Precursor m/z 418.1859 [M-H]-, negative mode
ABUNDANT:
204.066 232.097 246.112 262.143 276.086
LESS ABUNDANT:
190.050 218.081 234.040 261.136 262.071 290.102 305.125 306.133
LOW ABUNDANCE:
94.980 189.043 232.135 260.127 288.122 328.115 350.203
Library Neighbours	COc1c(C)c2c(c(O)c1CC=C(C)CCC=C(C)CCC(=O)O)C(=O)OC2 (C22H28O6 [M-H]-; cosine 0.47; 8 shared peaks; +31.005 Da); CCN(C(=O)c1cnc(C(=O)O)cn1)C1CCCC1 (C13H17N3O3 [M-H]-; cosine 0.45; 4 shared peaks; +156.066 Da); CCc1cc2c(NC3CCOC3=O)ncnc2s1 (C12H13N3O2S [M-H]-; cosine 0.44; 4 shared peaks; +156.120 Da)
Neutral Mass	419.1944
Formula	C22H29NO7
Fragments	276.086 C14H14NO5-, 246.112 C14H16NO3-, 204.066 C11H10NO3-
Smiles	CCC(C)C(C(=O)O)N1Cc2c(OCC=C(C)C)c(C)c(OC)c(C(=O)O)c2C1=O
Instrument	Orbitrap ID-X
Collision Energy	NCE 30
